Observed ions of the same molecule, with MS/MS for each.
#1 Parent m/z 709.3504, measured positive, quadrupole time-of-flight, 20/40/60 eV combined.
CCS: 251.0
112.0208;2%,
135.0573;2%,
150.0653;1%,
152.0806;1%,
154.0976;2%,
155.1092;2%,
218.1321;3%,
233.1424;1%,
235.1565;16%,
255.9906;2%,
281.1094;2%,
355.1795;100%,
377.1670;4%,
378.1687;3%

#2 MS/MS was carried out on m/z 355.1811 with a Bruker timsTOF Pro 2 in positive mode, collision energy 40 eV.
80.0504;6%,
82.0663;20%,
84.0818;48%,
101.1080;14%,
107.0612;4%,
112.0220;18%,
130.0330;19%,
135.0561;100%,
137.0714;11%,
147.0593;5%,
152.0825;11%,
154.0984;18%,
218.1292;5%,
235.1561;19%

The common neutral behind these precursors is 354.1716 from 709.3504 as [2M+H]+, 354.1738 from 355.1811 as [M+H]+.
Empirical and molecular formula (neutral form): C16H26N4O3S. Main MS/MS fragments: from the [2M+H]+ precursor, 355.1795 C16H27N4O3S+; 235.1565 C12H19N4O+. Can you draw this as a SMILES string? CCc1ncncc1C(=O)NC1CCN(S(=O)(=O)C(C)(C)C)CC1.
